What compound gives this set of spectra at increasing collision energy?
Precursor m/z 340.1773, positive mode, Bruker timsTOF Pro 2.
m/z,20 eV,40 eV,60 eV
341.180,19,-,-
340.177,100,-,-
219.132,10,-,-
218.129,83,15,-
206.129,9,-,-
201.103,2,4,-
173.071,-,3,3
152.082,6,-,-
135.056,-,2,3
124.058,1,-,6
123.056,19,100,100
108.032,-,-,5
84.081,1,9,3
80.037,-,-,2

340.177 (C18H22N5O2+) is most intense at low collision energy but is overtaken by 123.056 (C6H7N2O+) at high collision energy.
PRECURSOR_TYPE: [M+H]+
Which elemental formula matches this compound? C18H21N5O2
Top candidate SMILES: CCc1cc(C(=O)N2CCC(n3c(=O)[nH]c4ccccc43)CC2)[nH]n1
